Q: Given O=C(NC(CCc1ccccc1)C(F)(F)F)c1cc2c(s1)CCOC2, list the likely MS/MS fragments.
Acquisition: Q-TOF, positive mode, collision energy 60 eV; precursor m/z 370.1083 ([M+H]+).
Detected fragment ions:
DOMINANT: 137.0065,109.0114
INTERMEDIATE: 167.0172 [C8H7O2S+],165.0518,139.0023,111.0270,91.0550
MINOR: 164.0440,147.0618,145.0457,127.0552,111.0069,79.0547 [C6H7+],77.0390 [C6H5+],65.0389
